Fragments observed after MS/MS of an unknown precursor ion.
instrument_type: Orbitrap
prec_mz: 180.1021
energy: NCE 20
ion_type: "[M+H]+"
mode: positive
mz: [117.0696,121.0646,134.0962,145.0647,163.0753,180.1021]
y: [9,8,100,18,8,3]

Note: [M+H]+ assumed; M = 180.1021 - 1.0073 = 179.0948 Da.
Unambiguously C10H13NO2: the only formula within 5 ppm (+1.1 ppm, RDBE 5).
The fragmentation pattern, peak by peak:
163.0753 C10H11O2+, loss of ammonia (H3N)
145.0647 C10H9O+, loss of H5NO
134.0962 C9H12N+, loss of formic acid (or H2O + CO) (CH2O2)
121.0646 C8H9O+, loss of C2H5NO
117.0696 C9H9+, loss of CH5NO2
Which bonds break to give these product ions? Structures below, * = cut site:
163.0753 *C(Cc1ccc(C)cc1)C(=O)O
145.0647 *C(=O)C(*)Cc1ccc(C)cc1
134.0962 *C(N)Cc1ccc(C)cc1
117.0696 *C(*)Cc1ccc(C)cc1
Best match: Cc1ccc(CC(N)C(=O)O)cc1 [C10H13NO2]
